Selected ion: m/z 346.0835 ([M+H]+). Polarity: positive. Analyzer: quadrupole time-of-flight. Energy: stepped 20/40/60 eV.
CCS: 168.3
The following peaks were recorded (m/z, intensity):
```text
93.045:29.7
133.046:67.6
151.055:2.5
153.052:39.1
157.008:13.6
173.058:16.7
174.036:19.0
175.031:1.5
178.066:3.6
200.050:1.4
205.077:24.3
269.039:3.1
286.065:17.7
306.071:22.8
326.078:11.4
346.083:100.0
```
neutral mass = 345.0759
candidate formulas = C16H12FN3O5 (+0.4 ppm), C14H14F3N3O2S (+1.0 ppm), C9H15ClF3N7S (+3.5 ppm), C7H17ClF4N5O2P (+5.1 ppm), C16H13ClFN5O (-8.8 ppm); 95 CHNOPSFCl formulas within 10 ppm
formula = C14H14F3N3O2S
fragments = 326.078 C14H14F2N3O2S+; 306.071 C14H13FN3O2S+; 286.065 C14H12N3O2S+; 173.058 C9H8F3+; 93.045 C5H5N2+
neutral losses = FH (hydrogen fluoride) to 326.078
rdbe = 8
smiles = CC(Nc1ncccc1S(N)(=O)=O)c1ccccc1C(F)(F)F
